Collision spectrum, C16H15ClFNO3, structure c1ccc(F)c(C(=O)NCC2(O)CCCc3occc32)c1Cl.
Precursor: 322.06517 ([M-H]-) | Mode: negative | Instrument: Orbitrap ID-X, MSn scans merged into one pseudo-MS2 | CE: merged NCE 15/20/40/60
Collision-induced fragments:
>30%: 41.99831 [CNO-], 192.06573 [C10H10NO3-] | 5-30%: 128.99055 [C6H3ClF-], 322.06410 [C16H14ClFNO3-]
